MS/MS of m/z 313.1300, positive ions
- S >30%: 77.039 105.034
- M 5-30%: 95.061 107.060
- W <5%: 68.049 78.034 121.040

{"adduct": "[M+H]+", "formula": "C16H16N4O3", "fragments": "107.060 C6H7N2+, 105.034 C7H5O+, 95.061 C5H7N2+, 77.039 C6H5+", "diagnostic_ions": "105.034 = benzoyl, 77.039 = phenyl", "groups": "amide; benzene ring; pyridine", "smiles": "O=C(CNC(=O)c1ccccc1)NCC(=O)Nc1cccnc1", "name": "2-(phenylformamido)-N-{[(pyridin-3-yl)carbamoyl]methyl}acetamide", "instrument": "Bruker timsTOF Pro 2", "collision_energy": "60 eV", "ccs": "174.3"}
